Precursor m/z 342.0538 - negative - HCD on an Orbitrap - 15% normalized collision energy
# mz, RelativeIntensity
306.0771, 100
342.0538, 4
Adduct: [M+Cl]-
Candidate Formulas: C16H15F2NOS (+0.5 ppm), C8H11F2N7O4 (+1.1 ppm), C10H15ClFN5O3 (-1.1 ppm), C12H19Cl2N3O2 (-3.4 ppm); 29 CHNOPSFCl formulas within 5 ppm
Formula: C16H15F2NOS
Fragments: 306.0771 C16H14F2NOS-
Neutral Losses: ClH (hydrogen chloride) to 306.0771
Groups: amide; benzene ring; thiophene; aryl fluoride
Smiles: O=C(Nc1ccc(F)c(F)c1)C1(c2cccs2)CCCC1
